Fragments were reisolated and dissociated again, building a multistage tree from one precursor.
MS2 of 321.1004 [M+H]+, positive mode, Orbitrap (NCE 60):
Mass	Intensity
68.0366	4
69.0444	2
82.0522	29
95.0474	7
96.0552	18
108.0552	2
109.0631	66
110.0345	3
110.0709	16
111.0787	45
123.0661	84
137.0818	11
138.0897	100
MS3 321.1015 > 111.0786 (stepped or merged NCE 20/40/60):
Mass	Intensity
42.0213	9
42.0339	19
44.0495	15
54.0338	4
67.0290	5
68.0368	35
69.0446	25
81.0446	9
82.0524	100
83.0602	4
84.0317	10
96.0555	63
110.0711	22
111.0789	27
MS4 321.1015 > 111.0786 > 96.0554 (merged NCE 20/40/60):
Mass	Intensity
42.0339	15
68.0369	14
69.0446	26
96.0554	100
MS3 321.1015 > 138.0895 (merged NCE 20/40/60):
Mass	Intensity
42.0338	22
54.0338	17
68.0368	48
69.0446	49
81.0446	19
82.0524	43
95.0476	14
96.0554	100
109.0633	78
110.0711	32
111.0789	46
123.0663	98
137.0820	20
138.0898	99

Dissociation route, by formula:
C14H17N4O3S+ -(C8H7O3S)-> C6H10N4+
What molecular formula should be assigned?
C14H16N4O3S
Proposed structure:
CN(C)c1ncc(NS(=O)(=O)c2ccc3c(c2)CCO3)cn1
